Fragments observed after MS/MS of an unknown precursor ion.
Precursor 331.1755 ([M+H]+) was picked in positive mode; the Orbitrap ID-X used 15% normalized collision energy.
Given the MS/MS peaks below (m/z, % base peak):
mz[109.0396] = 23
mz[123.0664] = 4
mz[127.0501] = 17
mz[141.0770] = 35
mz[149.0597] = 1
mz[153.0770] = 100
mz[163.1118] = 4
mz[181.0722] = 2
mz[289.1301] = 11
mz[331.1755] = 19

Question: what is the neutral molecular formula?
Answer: C17H22N4O3
Question: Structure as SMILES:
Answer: Cc1ccc(C(C)C)c(OCC(=O)NNC(=O)c2cc(C)[nH]n2)c1
